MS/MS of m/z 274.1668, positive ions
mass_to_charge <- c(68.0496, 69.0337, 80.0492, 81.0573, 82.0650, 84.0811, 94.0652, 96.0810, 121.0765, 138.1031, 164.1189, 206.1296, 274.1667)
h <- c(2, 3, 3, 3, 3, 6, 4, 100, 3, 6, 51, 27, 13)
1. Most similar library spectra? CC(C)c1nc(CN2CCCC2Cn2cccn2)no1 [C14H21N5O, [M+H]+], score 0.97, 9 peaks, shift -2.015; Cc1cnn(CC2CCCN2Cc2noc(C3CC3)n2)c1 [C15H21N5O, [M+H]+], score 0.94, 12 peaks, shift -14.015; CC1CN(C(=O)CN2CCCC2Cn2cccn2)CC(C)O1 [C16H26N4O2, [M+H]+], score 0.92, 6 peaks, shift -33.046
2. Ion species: [M+H]+
3. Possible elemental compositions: C6H21ClFN9 (+1.0 ppm), C14H19N5O (+2.1 ppm), C13H24ClN3O (-4.6 ppm), C8H21F2N5O3 (-6.3 ppm), C13H23NO5 (+7.0 ppm); 9 CHNOPSFCl formulas within 10 ppm
4. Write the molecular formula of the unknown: C14H19N5O
5. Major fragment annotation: 206.1296 C11H16N3O+, 164.1189 C9H14N3+, 138.1031 C7H12N3+, 96.0810 C6H10N+, 94.0652 C6H8N+, 84.0811 C5H10N+, 81.0573 C5H7N+
6. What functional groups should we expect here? tertiary amine, pyrrolidine, pyrazole
7. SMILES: c1cnn(CC2CCCN2Cc2noc(C3CC3)n2)c1
8. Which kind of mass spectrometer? Bruker timsTOF Pro 2
9. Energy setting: stepped 20/40/60 eV
10. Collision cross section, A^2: 162.3
